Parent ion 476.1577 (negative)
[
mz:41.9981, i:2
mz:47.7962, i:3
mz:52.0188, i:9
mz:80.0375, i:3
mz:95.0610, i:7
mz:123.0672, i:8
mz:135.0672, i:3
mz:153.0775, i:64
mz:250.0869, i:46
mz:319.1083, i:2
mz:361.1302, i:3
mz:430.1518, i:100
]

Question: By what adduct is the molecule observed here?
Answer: [M+HCOO]-
Question: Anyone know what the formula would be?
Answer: C23H21N5O4
Question: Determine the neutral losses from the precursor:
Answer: CH2O2 (formic acid from the adduct) to 430.1518
Question: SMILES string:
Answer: C(=O)(OC)c1cccc(C#Cc2cccc(NC(=O)N3CCn4nnc(CO)c4C3)c2)c1
Question: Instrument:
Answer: Orbitrap ID-X
Question: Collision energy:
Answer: merged NCE 15/20/60
